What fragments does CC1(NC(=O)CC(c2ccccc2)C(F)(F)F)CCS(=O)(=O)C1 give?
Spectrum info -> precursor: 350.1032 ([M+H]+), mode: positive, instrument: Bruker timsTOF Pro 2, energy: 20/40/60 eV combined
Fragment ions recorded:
350.1039 13
201.0529 18
173.0576 75
153.0518 8
152.0542 4
150.0587 64
133.0450 9
133.0320 14
127.0359 3
123.0609 2
109.0452 100
70.0652 2
